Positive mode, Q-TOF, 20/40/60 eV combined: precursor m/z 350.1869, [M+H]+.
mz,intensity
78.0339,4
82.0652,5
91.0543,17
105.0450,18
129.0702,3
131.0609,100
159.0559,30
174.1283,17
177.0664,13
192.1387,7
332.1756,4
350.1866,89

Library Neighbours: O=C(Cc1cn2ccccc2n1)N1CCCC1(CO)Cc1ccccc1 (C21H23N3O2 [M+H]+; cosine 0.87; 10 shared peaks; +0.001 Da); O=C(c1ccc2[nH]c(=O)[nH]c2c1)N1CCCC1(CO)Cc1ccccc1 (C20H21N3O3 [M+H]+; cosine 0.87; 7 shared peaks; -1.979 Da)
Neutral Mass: 349.1790
Formula: C21H23N3O2
Rdbe: 12
Groups: amide, alcohol, benzene ring, pyridine, piperidine, imidazole
Smiles: O=C(Cc1cn2ccccc2n1)N1CCCC(CO)(c2ccccc2)C1
